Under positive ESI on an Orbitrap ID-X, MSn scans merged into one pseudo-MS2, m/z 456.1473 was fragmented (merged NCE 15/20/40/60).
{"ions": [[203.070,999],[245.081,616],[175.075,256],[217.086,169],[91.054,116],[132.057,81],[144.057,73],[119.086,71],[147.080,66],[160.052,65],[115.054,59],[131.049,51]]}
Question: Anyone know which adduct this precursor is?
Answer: [M+H]+
Question: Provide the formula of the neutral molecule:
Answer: C24H25NO6S
Question: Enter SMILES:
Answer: c1(CCC(=O)NC(CSCc2ccccc2)C(=O)O)c(C)c2ccc(O)c(C)c2oc1=O
Question: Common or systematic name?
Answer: EiM07-29140
